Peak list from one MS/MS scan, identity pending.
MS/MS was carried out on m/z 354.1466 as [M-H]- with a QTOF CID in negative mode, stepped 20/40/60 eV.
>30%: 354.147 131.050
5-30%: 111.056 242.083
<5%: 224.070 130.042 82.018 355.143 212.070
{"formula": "C19H21N3O4", "smiles": "CCn1cc(OC2COCC2NC(=O)c2c(C)oc3ccccc23)cn1", "name": "N-[(3S,4S)-4-[(1-ethyl-1H-pyrazol-4-yl)oxy]oxolan-3-yl]-2-methyl-1-benzofuran-3-carboxamide"}
